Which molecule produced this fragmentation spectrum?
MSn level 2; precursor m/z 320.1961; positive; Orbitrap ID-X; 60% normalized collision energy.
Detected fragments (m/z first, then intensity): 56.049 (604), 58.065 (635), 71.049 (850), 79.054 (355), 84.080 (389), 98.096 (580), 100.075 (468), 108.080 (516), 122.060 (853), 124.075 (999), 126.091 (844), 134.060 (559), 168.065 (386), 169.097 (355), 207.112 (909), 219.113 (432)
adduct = [M+H]+
neutral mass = 319.1896
precursor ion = C17H26N3O3+
fragments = 207.112 C11H15N2O2+, 124.075 C7H10NO+, 122.060 C7H8NO+
formula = C17H25N3O3
rdbe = 7
groups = amide, tertiary amine
smiles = O=C(c1noc2c1CCCC2)N1CCCN(C2CCOC2)CC1
